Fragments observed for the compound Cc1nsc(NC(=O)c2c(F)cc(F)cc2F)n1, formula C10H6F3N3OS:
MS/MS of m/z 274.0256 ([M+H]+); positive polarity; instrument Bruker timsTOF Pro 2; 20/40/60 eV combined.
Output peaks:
159.0058 100 (C7H2F3O+)
274.0262 43 (C10H7F3N3OS+)
131.0107 30 (C6H2F3+)
81.0134 13
232.9996 9
117.0119 3
162.9831 2
